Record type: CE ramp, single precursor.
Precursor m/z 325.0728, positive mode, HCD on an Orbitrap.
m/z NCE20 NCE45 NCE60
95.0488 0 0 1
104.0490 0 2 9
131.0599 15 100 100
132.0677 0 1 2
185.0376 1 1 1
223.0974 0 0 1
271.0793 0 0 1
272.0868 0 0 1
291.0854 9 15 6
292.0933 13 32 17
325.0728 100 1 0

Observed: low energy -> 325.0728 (C14H12F3N4S+) base peak; high energy -> 131.0599 (C8H7N2+) base peak.
Note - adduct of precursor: [M+H]+. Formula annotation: C14H11F3N4S. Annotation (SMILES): Cc1cc(C(F)(F)F)nc(SCc2nc3ccccc3[nH]2)n1.
